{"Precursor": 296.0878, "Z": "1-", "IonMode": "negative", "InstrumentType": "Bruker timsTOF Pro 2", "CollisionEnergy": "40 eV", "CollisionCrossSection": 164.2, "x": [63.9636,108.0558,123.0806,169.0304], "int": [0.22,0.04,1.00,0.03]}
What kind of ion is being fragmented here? [M-H]-. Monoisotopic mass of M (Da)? 297.0947. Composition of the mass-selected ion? C13H15FN3O2S-. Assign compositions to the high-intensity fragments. 108.0558 C5H6N3-; 63.9636 O2S-. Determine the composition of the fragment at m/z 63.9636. O2S-. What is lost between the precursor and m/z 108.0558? C8H9FO2S. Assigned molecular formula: C13H16FN3O2S. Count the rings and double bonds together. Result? 7. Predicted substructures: sulfonamide; benzene ring; pyrazole; aryl fluoride. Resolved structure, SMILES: Cc1c(NS(=O)(=O)Cc2ccc(F)cc2)n[nH]c1CC.
